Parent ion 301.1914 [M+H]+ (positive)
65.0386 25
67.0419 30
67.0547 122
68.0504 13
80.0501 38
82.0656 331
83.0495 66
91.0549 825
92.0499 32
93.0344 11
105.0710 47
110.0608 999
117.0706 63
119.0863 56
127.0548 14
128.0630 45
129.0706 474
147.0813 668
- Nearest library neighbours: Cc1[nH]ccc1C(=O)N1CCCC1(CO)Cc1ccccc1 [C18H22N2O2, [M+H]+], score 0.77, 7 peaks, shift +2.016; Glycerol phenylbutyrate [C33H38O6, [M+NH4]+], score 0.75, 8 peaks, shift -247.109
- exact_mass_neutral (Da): 300.1838
- Formulas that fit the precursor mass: C18H24N2O2 (+1.2 ppm), C8H22F2N8O2 (+2.5 ppm), C13H25ClN6 (+4.0 ppm), C17H29ClO2 (-4.9 ppm), C11H21FN8O (+6.3 ppm); 16 CHNOPSFCl formulas within 10 ppm
- Top-ranked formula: C18H24N2O2
- Annotated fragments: 147.0813 C10H11O+; 110.0608 C6H8NO+; 91.0549 C7H7+
- Which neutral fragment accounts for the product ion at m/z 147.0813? C8H14N2O
- Which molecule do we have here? N-[2-(dimethylamino)-2-(furan-2-yl)ethyl]-4-phenylbutanamide
- Structural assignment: CN(C)C(CNC(=O)CCCc1ccccc1)c1ccco1
- Which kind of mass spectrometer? Bruker timsTOF Pro 2
- Collision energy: 40 eV
- Collision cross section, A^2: 167.9
